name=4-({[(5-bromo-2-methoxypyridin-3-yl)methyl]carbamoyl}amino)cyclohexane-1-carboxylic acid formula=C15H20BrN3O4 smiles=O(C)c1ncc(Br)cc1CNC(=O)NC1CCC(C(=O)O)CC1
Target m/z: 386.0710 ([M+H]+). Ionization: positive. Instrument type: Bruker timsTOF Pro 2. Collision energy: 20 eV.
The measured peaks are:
109.066/2.3  126.092/26.5  127.076/2.1  144.102/44.8  152.070/2.2  169.960/3.2  199.971/100.0  216.998/65.6  386.072/30.9
Collision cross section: 181.3
